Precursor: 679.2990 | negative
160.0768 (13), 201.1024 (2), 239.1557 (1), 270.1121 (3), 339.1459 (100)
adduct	[2M-H]-
neutral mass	340.1535
formula	C18H20N4O3
precursor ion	C36H39N8O6-
fragments	339.1459 C18H19N4O3-; 160.0768 C10H10NO-
smiles	O=C(NC1CC(C(=O)O)CC1n1ccnn1)c1cccc2c1CCC2
instrument	Bruker timsTOF Pro 2
collision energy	stepped 20/40/60 eV
ccs	250.3
